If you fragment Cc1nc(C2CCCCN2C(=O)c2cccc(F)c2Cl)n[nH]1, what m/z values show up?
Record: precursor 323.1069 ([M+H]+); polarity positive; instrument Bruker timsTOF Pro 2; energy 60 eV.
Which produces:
74.0156 ... 3
93.0140 ... 2 "C6H2F+"
108.9846 ... 20
126.9954 ... 3
128.9908 ... 100 "C6H3ClF+"
156.9892 ... 81
